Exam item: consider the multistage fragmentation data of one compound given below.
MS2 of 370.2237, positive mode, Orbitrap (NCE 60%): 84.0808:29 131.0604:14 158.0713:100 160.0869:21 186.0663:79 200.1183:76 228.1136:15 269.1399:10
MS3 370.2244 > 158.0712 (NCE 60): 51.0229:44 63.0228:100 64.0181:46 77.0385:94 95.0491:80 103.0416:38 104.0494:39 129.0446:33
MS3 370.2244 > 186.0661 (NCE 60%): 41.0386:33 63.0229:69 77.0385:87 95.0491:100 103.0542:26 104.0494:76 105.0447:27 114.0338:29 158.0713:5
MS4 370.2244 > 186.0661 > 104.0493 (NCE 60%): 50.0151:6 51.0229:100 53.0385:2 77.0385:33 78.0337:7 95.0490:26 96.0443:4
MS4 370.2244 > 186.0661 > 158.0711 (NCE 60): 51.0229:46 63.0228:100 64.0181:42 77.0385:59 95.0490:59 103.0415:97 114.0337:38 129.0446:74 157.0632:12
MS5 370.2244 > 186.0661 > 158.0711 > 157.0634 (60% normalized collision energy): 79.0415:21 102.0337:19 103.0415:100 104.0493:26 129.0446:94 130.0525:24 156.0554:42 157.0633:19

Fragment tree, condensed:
C20H28N5O2+ -(C11H20N2O2)-> C9H8N3+
C20H28N5O2+ -(C10H20N2O)-> C10H8N3O+ -(CO)-> C9H8N3+ -(H)-> C9H7N3+
- Adduct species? [M+H]+
- Which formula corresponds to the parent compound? C20H27N5O2
- Proposed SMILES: CC(=O)NC1CCCN(C(=O)c2cc(C3CC3)nc3c2cnn3C(C)C)C1
